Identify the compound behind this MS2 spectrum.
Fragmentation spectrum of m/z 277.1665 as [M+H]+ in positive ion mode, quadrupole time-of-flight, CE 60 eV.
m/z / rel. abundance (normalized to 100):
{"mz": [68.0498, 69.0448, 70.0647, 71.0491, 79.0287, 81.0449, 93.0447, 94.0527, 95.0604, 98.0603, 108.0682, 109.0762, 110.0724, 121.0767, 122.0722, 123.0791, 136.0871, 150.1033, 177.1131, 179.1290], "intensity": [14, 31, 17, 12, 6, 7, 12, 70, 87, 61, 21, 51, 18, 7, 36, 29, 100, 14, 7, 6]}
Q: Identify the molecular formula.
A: C14H20N4O2
Q: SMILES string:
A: C1CN(c2ccnc(C)n2)CCN1C(=O)C1CCCO1
